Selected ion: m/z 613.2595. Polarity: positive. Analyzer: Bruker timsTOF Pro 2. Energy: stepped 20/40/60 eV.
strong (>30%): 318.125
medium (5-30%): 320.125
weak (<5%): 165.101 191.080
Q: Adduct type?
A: [2M+Na]+
Q: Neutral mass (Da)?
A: 295.1354
Q: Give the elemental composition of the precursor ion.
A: C28H42N6NaO4S2+
Q: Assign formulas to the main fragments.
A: 191.080 C8H12N2NaO2+
Q: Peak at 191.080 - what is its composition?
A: C8H12N2NaO2+
Q: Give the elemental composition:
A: C14H21N3O2S
Q: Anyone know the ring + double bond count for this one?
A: 6
Q: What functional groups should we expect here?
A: amide; urea; pyrrolidine; thiophene
Q: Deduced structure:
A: O=C(NCCC(=O)N1CCCC1)NCCc1cccs1
